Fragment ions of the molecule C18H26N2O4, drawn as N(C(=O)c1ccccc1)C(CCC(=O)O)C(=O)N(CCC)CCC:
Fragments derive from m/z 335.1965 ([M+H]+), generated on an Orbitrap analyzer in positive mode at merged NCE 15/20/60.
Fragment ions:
(105.033, 100) C7H5O+;(102.128, 91) C6H16N+;(234.076, 41) C12H12NO4+;(84.044, 29) C4H6NO+;(206.081, 26) C11H12NO3+;(95.049, 10) C6H7O+;(60.081, 7) C3H10N+;(77.038, 3) C6H5+
